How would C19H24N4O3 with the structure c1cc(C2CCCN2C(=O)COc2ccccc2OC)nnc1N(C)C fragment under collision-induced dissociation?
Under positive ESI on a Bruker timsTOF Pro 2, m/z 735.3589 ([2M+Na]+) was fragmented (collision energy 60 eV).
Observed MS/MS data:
[136.0893, 6]; [159.0776, 32]; [172.0867, 8]; [177.1337, 10]; [191.1286, 5]; [212.0827, 10]; [213.1148, 15]; [215.1262, 25]; [233.1400, 92]; [255.1211, 100]; [379.1736, 93]
Collision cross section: 269.2
